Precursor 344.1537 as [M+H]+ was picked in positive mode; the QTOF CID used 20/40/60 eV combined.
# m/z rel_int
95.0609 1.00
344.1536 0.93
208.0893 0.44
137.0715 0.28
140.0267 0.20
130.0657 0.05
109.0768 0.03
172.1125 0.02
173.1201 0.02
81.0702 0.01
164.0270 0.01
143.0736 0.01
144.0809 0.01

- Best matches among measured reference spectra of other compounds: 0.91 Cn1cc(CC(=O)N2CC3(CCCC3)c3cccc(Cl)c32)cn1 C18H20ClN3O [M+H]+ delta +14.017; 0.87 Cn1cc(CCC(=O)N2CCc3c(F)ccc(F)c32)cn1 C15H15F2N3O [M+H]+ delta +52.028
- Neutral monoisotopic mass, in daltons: 343.1451
- Suggest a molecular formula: C19H22ClN3O
- Write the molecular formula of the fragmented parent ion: C19H23ClN3O+
- Fragment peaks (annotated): 208.0893 C12H15ClN+, 140.0267 C7H7ClN+, 137.0715 C7H9N2O+, 130.0657 C9H8N+, 109.0768 C6H9N2+, 95.0609 C5H7N2+
- Annotated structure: C1CCC2(C1)CN(C(=O)CCc1cnn(C)c1)c1c(Cl)cccc12
- What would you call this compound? 1-{7'-chloro-1',2'-dihydrospiro[cyclopentane-1,3'-indol]-1'-yl}-3-(1-methyl-1H-pyrazol-4-yl)propan-1-one
